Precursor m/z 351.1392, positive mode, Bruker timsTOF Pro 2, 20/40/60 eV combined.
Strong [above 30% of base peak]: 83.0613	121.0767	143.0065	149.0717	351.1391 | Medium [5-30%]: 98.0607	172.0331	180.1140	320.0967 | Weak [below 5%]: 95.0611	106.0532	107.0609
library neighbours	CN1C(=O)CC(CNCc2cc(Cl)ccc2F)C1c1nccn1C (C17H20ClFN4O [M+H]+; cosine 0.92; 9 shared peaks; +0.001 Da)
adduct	[M+H]+
formula	C17H20ClFN4O
precursor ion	C17H21ClFN4O+
groups	lactam, secondary amine, benzene ring, imidazole, aryl fluoride, aryl chloride
smiles	Clc1cc(F)cc(CNCC2CC(=O)N(C)C2c2nccn2C)c1
